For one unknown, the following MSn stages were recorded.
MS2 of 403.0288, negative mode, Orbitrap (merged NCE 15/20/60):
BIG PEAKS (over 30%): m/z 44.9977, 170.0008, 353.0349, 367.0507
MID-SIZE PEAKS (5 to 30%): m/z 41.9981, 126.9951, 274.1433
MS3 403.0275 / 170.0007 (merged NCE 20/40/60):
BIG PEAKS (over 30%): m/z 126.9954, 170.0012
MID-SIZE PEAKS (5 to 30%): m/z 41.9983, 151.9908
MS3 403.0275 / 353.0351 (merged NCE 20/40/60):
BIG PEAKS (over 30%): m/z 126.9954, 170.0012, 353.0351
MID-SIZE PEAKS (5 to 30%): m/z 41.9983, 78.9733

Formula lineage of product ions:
C16H17Cl2N2O4S-, minus C9H12ClNO2S gives C7H5ClNO2-
C16H17Cl2N2O4S-, minus CH3Cl gives C15H14ClN2O4S-
Question: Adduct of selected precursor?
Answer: [M+Cl]-
Question: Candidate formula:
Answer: C16H17ClN2O4S
Question: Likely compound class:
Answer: Benzene and substituted derivatives / Benzenesulfonamides
Question: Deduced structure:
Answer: COc1ccc(Cl)cc1C(=O)NCCc1ccc(S(N)(=O)=O)cc1
